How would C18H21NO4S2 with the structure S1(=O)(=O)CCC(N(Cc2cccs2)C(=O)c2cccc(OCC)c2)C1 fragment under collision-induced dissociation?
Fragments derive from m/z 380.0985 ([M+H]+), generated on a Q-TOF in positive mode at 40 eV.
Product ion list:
mz,intensity,formula
97.011,100,C5H5S+
121.065,6,C8H9O+
149.060,24,C9H9O2+
CCS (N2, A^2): 187.3
